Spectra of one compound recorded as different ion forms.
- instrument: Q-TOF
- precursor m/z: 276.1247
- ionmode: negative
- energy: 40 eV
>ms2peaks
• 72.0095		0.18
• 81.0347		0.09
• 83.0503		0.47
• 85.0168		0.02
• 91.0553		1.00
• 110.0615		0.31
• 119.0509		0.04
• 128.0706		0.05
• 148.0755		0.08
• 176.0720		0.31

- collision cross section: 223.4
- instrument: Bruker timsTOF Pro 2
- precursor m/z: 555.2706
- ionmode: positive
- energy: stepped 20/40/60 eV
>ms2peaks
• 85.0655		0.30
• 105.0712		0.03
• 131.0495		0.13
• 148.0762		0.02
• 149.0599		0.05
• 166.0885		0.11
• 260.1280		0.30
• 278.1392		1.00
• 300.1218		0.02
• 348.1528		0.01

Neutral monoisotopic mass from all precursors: 277.1320 from 276.1247 as [M-H]-, 277.1317 from 555.2706 as [2M+H]+.
Best-fit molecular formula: C15H19NO4. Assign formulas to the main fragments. from the [2M+H]+ precursor, 278.1392 C15H20NO4+, 260.1280 C15H18NO3+, 166.0885 C9H12NO2+, 131.0495 C9H7O+, 85.0655 C5H9O+. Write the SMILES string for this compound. CC1CCC(C(=O)NCCc2ccc(C(=O)O)cc2)O1.
